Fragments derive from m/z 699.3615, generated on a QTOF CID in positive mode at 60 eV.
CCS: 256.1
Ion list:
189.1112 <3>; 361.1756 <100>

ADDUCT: [2M+Na]+
FORMULA: C18H22N6O
FRAGMENTS: 361.1756 C18H22N6NaO+
SMILES: Cc1cccc2nc(CN3CCCC(Cn4ccnn4)C3)cc(=O)n12
